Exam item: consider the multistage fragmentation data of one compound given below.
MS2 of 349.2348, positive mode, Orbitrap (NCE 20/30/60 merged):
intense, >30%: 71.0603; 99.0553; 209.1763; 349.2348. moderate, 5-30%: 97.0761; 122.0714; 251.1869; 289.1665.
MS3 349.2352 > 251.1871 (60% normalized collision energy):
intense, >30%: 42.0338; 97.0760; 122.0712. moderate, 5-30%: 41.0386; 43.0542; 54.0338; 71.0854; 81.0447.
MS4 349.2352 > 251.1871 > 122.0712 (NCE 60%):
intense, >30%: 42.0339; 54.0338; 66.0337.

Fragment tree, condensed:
C17H29N6O2+ -(C4H6N2O)-> C13H23N4O+ -(C7H15NO)-> C6H8N3+
Question: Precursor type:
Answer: [M+H]+
Question: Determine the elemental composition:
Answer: C17H28N6O2
Question: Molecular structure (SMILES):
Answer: CCCCCn1nc(C)c(C=NNC(=O)CC2NCCNC2=O)c1C
